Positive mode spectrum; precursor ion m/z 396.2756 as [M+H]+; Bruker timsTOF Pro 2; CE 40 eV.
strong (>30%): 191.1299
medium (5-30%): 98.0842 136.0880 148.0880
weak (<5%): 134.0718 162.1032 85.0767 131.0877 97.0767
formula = C23H33N5O
smiles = CN1CCN(c2ncc(CN(CCCO)C3CCCc4ccccc43)cn2)CC1
